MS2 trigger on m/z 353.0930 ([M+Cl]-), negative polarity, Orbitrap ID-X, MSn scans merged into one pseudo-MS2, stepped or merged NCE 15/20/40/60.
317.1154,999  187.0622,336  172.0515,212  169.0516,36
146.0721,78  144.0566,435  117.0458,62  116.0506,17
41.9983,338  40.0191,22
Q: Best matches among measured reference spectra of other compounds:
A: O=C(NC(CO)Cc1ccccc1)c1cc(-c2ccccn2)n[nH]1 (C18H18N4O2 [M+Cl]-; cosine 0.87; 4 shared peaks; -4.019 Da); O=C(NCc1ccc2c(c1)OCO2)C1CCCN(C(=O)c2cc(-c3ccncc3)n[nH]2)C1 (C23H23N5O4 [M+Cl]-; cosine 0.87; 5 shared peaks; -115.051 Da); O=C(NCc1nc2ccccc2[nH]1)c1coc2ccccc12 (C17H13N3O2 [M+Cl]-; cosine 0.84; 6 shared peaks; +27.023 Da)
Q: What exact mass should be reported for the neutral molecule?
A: 318.1229
Q: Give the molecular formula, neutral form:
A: C17H14N6O
Q: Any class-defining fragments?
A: 41.9983 = cyanate
Q: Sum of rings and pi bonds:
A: 14
Q: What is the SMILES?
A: O=C(NCc1nc2ccccc2[nH]1)c1cc(-c2ccncc2)n[nH]1
